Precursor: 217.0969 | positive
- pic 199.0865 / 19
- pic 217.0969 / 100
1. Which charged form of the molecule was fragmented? [M+H]+
2. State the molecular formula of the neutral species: C12H12N2O2
3. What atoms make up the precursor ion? C12H13N2O2+
4. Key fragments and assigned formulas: 199.0865 C12H11N2O+
5. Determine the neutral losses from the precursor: H2O (water) to 199.0865
6. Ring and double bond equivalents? 8
7. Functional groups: carboxylic acid; benzene ring; pyrazole
8. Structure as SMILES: c1cc(-n2nc(C(=O)O)cc2C)ccc1C
9. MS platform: Orbitrap ID-X
10. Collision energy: 20% (normalized)
